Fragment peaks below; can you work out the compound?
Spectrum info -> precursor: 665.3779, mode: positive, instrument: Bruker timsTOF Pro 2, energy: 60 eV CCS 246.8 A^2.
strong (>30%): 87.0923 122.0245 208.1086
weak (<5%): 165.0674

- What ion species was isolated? [2M+H]+
- Give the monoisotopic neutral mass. 332.1848
- Which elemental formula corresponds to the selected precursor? C34H49N8O6+
- Write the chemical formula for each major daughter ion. 208.1086 C10H14N3O2+, 122.0245 C6H4NO2+, 87.0923 C4H11N2+
- Calculated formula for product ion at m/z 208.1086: C10H14N3O2+
- Give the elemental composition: C17H24N4O3
- DBE: 8
- functional_groups: amide; phenol; urea; pyridine; piperazine
- Top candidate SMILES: O=C(NC1CCCCC1)N1CCN(C(=O)c2ccc(O)nc2)CC1
